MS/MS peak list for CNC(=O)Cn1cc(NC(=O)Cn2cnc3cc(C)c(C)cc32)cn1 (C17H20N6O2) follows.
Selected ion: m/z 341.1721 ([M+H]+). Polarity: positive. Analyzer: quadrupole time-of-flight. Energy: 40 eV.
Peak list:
(81.0453,0.04) (108.0560,0.12) (109.0401,0.03) (111.0558,0.05) (121.0398,0.02) (136.0506,0.30) (138.0665,0.04) (145.0764,0.02) (147.0920,1.00) (159.0920,0.22) (167.0932,0.05) (187.0867,0.08) (282.1354,0.11) (341.1725,0.18)
